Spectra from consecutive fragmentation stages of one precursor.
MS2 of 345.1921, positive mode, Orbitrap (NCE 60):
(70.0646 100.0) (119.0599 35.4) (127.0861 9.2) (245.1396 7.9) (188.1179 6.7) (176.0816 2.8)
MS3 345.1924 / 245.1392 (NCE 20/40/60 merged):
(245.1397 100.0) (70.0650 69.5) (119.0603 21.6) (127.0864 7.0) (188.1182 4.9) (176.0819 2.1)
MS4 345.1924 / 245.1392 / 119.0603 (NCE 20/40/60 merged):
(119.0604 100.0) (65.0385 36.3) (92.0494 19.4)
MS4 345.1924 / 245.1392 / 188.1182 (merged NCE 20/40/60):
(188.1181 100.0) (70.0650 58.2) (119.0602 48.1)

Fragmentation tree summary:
C18H25N4O3+, minus C5H8O2 gives C13H17N4O+, minus C6H10N2O gives C7H7N2+
C18H25N4O3+, minus C5H8O2 gives C13H17N4O+, minus C2H3NO gives C11H14N3+
Question: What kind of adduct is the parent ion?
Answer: [M+H]+
Question: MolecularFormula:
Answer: C18H24N4O3
Question: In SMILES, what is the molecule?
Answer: CC(C)(C)OC(=O)NCC(=O)N1CCC(n2cnc3ccccc32)C1
